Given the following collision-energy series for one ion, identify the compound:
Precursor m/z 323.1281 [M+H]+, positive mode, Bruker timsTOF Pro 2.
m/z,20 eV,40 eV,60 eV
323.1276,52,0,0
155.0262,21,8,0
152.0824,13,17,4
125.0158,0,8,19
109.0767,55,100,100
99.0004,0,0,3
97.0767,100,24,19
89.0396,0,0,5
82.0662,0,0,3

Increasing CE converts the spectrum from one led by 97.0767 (C5H9N2+) to one led by 109.0767 (C6H9N2+).
FRAGMENTS	155.0262 C8H8ClO+; 152.0824 C7H10N3O+; 125.0158 C7H6Cl+; 109.0767 C6H9N2+; 97.0767 C5H9N2+
FORMULA	C15H19ClN4O2
SMILES	COc1cc(Cl)ccc1CNC(=O)NCc1cnn(C)c1C
